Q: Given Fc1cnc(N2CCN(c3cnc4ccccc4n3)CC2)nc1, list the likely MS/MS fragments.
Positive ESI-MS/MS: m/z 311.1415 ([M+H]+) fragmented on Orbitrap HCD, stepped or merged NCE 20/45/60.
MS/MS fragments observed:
98.040:5 113.051:6 114.046:3(C4H5FN3+) 129.044:8(C8H5N2+) 131.060:3(C8H7N2+) 132.068:3 140.062:47(C6H7FN3+) 145.076:15 147.055:9 166.077:4(C8H9FN3+) 172.087:58(C10H10N3+) 311.141:100(C16H16FN6+)
